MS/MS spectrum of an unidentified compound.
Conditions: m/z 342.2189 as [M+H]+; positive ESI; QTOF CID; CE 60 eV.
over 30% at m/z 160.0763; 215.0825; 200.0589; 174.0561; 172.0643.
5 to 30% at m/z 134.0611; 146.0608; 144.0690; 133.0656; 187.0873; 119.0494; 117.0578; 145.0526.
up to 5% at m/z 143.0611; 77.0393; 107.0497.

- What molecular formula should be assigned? C20H27N3O2
- Annotation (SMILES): COc1cccc(-c2nc(C(=O)N(C)C3CCCCCC3)c(C)[nH]2)c1
